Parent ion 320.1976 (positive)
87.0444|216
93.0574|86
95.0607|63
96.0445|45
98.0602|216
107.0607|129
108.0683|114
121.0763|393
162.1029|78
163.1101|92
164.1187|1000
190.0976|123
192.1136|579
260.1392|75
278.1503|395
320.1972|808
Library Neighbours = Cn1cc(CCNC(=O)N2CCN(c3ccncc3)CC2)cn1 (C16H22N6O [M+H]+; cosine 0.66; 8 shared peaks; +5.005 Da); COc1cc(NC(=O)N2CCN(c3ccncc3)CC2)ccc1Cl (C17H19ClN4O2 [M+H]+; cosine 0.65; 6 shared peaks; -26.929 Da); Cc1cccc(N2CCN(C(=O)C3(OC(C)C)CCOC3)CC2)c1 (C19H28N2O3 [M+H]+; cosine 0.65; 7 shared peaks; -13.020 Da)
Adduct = [M+H]+
Candidate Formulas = C17H25N3O3 (+2.3 ppm), C12H23F2N7O (-9.1 ppm), C15H24F3N3O (+10.0 ppm); 17 CHNOPSFCl formulas within 10 ppm
Formula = C17H25N3O3
Fragments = 278.1503 C14H20N3O3+, 192.1136 C10H14N3O+, 164.1187 C9H14N3+
Rdbe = 7
Groups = amide, pyridine, piperazine
Smiles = CC(C)OC1(C(=O)N2CCN(c3ccncc3)CC2)CCOC1
Instrument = Bruker timsTOF Pro 2
Collision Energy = 40 eV
Ccs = 181.6
